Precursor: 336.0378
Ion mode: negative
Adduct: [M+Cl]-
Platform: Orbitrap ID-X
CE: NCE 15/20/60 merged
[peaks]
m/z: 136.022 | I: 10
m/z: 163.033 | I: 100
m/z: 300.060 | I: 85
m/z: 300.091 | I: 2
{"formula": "C15H12FN3OS", "neutral_losses": "ClH (hydrogen chloride) to 300.060", "smiles": "Cc1ccc2nc(NC(=O)Nc3ccc(F)cc3)sc2c1"}
